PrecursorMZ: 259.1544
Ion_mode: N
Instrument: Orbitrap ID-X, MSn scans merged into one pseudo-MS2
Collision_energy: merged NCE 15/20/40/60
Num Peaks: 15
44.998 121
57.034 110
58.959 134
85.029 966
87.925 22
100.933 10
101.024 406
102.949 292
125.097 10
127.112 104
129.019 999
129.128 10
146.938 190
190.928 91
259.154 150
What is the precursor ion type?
[M-H]-
What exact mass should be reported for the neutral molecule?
260.1624
Formula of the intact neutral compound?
C13H24O5
Proposed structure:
CCCCCCCCOC(=O)C(O)CCC(=O)O
